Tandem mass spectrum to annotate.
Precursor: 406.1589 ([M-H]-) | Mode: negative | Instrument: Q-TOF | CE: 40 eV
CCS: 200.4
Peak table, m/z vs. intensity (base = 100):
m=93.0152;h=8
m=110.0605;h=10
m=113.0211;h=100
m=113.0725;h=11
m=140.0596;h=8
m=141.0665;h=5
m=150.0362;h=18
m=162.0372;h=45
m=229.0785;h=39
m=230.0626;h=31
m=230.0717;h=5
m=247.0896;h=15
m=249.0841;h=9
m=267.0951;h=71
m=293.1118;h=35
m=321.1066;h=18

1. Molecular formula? C20H23F2N3O4
2. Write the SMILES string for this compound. CC(C)N1C(=O)CC(NC(=O)C2CCN(C(=O)c3ccc(F)cc3F)CC2)C1=O
